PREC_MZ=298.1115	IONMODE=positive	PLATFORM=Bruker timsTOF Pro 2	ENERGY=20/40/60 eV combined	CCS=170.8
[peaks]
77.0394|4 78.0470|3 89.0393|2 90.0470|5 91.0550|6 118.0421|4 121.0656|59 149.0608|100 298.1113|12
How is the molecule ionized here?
[M+H]+
What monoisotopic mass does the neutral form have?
297.1035
Formula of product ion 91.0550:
C7H7+
Determine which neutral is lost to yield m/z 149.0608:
C5H11NO2S
Are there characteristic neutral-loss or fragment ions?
91.0550 = benzyl/tropylium, 77.0394 = phenyl
Which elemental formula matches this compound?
C14H19NO4S
Anyone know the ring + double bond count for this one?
6
SMILES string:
COC(=O)c1ccc(CN(C)C2CCS(=O)(=O)C2)cc1
